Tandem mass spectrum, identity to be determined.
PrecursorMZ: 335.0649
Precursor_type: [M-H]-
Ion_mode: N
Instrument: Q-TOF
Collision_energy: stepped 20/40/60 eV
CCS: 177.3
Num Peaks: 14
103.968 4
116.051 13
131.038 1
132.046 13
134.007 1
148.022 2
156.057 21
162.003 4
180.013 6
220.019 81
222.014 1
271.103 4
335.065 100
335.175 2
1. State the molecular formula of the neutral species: C14H16N4O2S2
2. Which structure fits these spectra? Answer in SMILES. Cc1cc(C#N)ccc1S(=O)(=O)Nc1nnc(C(C)(C)C)s1
